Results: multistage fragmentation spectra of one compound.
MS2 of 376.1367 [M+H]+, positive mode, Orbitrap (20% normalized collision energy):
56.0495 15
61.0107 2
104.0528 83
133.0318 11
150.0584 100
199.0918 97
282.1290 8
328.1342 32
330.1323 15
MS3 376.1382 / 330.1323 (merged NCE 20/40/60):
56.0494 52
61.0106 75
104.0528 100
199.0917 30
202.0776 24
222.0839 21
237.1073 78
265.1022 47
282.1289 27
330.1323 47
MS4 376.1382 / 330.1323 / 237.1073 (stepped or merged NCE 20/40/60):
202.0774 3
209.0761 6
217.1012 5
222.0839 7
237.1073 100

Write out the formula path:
C20H23FNO3S+, minus CH2O2 gives C19H21FNOS+
formula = C20H22FNO3S
smiles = CSCCC(NC(=O)C(C)c1ccc(-c2ccccc2)c(F)c1)C(=O)O
name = Flurbiprofen L-methionine
